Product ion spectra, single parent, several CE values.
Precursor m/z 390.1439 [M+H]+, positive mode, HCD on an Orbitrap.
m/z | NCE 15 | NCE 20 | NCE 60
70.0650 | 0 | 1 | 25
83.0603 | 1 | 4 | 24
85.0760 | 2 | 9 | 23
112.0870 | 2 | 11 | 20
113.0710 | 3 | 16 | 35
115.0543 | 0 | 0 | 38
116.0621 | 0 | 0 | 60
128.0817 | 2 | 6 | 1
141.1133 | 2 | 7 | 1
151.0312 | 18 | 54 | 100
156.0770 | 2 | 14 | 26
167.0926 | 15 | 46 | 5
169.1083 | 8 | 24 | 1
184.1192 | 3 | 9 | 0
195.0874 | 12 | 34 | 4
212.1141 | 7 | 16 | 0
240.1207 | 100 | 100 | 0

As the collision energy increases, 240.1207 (C8H14N7O2+) gives way to 151.0312 (C9H8Cl+) as the dominant ion.
Write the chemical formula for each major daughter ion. 240.1207 C8H14N7O2+, 167.0926 C7H11N4O+, 156.0770 C6H10N3O2+, 151.0312 C9H8Cl+, 116.0621 C9H8+, 115.0543 C9H7+, 113.0710 C5H9N2O+, 112.0870 C5H10N3+
So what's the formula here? C17H20ClN7O2
What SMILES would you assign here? O=C(Cn1cnnn1)N1CCN(C(=O)NC2CCc3c(Cl)cccc32)CC1
